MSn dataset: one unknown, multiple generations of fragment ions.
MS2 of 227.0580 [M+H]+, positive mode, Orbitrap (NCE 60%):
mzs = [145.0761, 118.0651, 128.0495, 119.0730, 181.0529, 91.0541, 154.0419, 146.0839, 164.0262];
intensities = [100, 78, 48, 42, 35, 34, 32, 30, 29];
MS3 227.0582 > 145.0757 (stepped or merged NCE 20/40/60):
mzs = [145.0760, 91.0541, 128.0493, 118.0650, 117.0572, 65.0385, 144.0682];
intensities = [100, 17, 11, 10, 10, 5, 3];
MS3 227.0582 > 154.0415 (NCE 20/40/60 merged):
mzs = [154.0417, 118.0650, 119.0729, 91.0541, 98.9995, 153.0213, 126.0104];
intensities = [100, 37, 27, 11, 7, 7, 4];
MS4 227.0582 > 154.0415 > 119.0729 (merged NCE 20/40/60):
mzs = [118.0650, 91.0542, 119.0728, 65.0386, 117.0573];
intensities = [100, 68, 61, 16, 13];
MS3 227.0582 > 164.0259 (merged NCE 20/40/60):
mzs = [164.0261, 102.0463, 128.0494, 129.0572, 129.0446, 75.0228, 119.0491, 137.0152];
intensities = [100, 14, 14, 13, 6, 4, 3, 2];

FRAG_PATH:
C10H12ClN2O2+ -(CH3ClO2)-> C9H9N2+
C10H12ClN2O2+ -(CH5NO2)-> C9H7ClN+
Question: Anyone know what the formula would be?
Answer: C10H11ClN2O2
Question: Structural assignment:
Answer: O=C(O)c1ccc(Cl)c(N2CCCC2)n1
